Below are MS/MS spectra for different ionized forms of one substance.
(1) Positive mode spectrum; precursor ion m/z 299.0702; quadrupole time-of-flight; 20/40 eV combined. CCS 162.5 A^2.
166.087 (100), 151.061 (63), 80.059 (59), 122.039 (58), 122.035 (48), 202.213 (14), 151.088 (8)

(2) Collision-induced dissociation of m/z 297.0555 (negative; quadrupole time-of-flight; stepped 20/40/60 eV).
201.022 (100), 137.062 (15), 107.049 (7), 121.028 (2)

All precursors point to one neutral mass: 298.0629 from 299.0702 as [M+H]+; 298.0628 from 297.0555 as [M-H]-.
{"formula": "C12H14N2O5S", "fragments": "from the [M-H]- precursor, 201.022 C8H9O4S-, 137.062 C8H9O2-, 107.049 C7H7O-", "smiles": "c1cc(OC)c(OC)c(S(=O)(=O)Nc2cnoc2C)c1"}
